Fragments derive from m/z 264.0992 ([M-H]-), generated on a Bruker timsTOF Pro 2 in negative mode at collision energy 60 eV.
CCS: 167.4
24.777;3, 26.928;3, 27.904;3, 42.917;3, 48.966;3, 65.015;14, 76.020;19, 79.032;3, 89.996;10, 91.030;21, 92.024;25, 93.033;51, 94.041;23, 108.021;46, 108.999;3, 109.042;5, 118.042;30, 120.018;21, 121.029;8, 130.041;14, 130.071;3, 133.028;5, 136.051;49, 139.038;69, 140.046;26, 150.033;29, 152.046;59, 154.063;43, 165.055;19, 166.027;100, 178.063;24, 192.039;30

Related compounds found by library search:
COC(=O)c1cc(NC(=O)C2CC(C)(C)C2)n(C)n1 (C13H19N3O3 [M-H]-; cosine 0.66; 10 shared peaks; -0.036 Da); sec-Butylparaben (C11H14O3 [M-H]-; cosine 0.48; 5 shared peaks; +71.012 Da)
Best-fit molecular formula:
C12H15N3O4
Major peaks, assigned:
178.063 C8H8N3O2-; 166.027 C6H4N3O3-; 154.063 C6H8N3O2-; 150.033 C6H4N3O2-; 140.046 C5H6N3O2-; 118.042 C6H4N3-; 108.021 C4H2N3O-; 94.041 C4H4N3-
Which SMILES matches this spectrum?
C#CCOCCC(=O)Nc1cc(C(=O)OC)nn1C
